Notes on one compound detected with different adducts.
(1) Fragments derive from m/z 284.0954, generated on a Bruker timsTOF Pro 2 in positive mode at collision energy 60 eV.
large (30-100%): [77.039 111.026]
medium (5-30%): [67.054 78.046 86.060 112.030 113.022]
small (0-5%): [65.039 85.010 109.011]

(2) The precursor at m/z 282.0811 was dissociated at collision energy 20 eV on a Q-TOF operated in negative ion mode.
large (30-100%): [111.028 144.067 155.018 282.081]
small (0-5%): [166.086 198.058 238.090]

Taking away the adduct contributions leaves 283.0881 from 284.0954 as [M+H]+; 283.0884 from 282.0811 as [M-H]-.
Q: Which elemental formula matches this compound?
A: C13H17NO4S
Q: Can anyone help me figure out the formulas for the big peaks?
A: from the [M-H]- precursor, 144.067 C6H10NO3-, 111.028 C6H7S-
Q: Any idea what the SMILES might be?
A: CC(C(=O)N1CCOC(CC(=O)O)C1)c1cccs1
